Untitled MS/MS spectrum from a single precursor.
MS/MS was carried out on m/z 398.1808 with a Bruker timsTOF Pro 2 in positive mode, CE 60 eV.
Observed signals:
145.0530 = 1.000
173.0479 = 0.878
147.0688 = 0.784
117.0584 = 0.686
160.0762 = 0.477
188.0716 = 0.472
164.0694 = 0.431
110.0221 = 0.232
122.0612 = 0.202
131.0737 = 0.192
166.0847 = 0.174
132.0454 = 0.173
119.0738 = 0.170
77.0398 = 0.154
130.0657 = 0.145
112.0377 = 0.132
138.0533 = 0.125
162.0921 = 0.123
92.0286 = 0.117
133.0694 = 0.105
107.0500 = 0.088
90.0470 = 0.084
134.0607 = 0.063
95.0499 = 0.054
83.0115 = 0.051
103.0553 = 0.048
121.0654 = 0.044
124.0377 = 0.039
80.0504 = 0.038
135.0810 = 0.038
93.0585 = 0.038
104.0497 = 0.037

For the [M+H]+ case the neutral comes to 398.1808 - 1.0073 = 397.1735 Da.
Taking C18H22F3N5O2 from the 91 candidates at 10 ppm (+2.4 ppm error, RDBE 9).
Reading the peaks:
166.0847 C7H11F3N+, loss of C11H12N4O2
138.0533 C5H7F3N+, loss of C13H16N4O2
133.0694 C6H9F2N+, loss of C12H14FN4O2
112.0377 C3H5F3N+, loss of C15H18N4O2
110.0221 C3H3F3N+, loss of C15H20N4O2
Here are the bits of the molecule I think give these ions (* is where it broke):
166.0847 *CC1CCN(CC(F)(F)F)C1
138.0533 *CCN(C*)CC(F)(F)F
Candidate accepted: COc1ccc(-n2nnc(C(=O)NCC3CCN(CC(F)(F)F)C3)c2C)cc1, C18H22F3N5O2.
